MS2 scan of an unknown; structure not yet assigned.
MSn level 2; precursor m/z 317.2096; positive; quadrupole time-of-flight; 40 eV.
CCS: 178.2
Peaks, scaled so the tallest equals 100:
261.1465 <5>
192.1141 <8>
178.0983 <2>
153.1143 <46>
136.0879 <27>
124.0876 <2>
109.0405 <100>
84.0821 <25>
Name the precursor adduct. [M+H]+
Main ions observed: 192.1141 C10H14N3O+; 153.1143 C7H13N4+; 136.0879 C7H10N3+; 109.0405 C5H5N2O+; 84.0821 C5H10N+
Interpret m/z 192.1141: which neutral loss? C6H11N3
Provide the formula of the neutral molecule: C16H24N6O
Functional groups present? amide, piperidine, pyrazole
What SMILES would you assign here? n1[nH]cnc1C1CCCCN1C(=O)c1cc(C)n(C(C)(C)C)n1
